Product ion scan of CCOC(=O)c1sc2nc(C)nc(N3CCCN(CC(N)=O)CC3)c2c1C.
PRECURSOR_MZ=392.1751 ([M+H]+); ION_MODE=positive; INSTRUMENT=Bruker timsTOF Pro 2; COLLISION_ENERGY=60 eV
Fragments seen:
>30%: m/z 207.023; 236.049; 250.065 [C11H12N3O2S+]; 264.080 [C12H14N3O2S+]
5-30%: m/z 163.033 [C8H7N2S+]; 179.052; 183.024; 206.075 [C10H12N3S+]; 209.032; 223.052; 235.055 [C11H11N2O2S+]; 276.080 [C13H14N3O2S+]
<5%: m/z 165.049 [C8H9N2S+]; 192.060 [C9H10N3S+]; 238.049; 278.086
Ion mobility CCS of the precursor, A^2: 190.2
